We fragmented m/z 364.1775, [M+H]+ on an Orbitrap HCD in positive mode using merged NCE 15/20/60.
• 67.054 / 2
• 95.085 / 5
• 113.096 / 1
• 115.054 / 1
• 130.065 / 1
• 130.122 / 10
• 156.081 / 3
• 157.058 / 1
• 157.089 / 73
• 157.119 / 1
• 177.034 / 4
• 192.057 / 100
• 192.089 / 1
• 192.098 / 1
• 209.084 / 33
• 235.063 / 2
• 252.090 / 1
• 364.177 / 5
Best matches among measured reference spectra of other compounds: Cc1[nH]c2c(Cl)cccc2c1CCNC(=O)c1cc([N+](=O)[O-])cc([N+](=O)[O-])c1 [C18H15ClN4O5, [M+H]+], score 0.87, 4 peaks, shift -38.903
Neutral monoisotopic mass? 363.1714
Identify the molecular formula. C19H26ClN3O2
Elucidated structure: c1cc(Cl)cc2c1c(CCNC(=O)NC1CCC(CO)CC1)cn2C
